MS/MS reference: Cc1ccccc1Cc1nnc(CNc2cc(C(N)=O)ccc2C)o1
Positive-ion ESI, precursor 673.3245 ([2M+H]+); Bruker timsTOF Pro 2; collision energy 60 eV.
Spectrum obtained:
pk 86.060 173
pk 143.061 69 "C9H7N2+"
pk 144.045 123 "C9H6NO+"
pk 146.059 50 "C9H8NO+"
pk 163.088 92 "C9H11N2O+"
pk 171.056 184 "C10H7N2O+"
pk 173.072 62 "C10H9N2O+"
pk 175.086 25 "C10H11N2O+"
pk 220.113 21
pk 320.140 1000 "C19H18N3O2+"
